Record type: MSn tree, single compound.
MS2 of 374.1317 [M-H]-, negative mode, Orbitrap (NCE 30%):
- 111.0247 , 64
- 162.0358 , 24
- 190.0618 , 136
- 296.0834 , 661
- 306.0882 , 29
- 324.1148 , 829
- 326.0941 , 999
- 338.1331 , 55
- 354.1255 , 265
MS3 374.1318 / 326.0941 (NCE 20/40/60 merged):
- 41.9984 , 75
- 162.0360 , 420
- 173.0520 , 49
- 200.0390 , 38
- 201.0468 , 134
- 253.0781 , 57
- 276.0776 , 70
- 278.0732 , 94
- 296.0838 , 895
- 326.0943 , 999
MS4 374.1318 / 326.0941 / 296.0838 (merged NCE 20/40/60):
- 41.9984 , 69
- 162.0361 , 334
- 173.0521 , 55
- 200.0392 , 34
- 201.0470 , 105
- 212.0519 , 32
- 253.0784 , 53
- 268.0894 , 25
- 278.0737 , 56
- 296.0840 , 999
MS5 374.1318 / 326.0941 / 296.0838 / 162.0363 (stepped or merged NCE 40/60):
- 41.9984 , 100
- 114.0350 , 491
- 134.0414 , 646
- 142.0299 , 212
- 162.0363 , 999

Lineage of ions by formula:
C19H18F2N3O3-, minus C2H5F gives C17H13FN3O3-, minus CH2O gives C16H11FN3O2-, minus C7H6N2O gives C9H5FNO-
FORMULA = C19H19F2N3O3
SMILES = O=C(NCc1nc2c(c(=O)[nH]1)COCC2)C1(c2c(F)cccc2F)CCC1
